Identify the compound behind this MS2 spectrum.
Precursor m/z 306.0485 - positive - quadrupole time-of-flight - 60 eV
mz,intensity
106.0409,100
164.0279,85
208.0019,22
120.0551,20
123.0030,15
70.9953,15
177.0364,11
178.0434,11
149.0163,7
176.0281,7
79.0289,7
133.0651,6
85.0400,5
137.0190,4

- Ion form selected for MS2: [M+H]+
- So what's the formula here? C12H11N5OS2
- Structure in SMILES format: Cc1nnc(CSCc2csc(-c3ncccn3)n2)o1
